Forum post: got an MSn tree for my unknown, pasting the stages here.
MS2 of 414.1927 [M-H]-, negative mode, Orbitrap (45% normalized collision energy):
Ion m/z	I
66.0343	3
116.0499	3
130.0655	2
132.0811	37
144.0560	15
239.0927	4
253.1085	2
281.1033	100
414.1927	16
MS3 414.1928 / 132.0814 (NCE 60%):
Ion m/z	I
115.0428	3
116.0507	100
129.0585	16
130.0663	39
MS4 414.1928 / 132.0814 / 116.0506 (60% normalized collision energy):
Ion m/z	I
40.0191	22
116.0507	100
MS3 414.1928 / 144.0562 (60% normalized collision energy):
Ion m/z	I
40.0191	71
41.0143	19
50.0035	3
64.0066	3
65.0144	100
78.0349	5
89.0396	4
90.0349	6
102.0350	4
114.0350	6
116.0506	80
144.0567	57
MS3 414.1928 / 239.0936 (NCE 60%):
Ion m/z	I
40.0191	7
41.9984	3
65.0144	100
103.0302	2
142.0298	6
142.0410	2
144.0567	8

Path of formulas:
C24H24N5O2-, minus C15H14N4O2 gives C9H10N-, minus CH4 gives C8H6N-
C24H24N5O2-, minus C16H18N2O2 gives C8H6N3-
C24H24N5O2-, minus C11H13NO gives C13H11N4O-
FORMULA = C24H25N5O2
SMILES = CC1Cc2ccccc2N1C(=O)C1CCN(C(=O)c2cc(-c3ccncc3)n[nH]2)CC1
NAME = 2-METHYL-1-{1-[5-(PYRIDIN-4-YL)-1H-PYRAZOLE-3-CARBONYL]PIPERIDINE-4-CARBONYL}-2,3-DIHYDRO-1H-INDOLE
